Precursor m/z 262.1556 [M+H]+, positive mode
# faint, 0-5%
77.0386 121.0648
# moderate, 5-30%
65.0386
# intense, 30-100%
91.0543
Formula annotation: C14H19N3O2. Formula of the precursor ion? C14H20N3O2+. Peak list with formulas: 91.0543 C7H7+, 65.0386 C5H5+. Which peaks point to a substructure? 91.0543 = benzyl/tropylium, 77.0386 = phenyl. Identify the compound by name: [(3-ethyl-1,2,4-oxadiazol-5-yl)methyl][(2-methoxyphenyl)methyl]methylamine. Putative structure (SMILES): CCc1noc(CN(C)Cc2ccccc2OC)n1. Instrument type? Bruker timsTOF Pro 2. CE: 60 eV. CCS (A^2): 158.5.
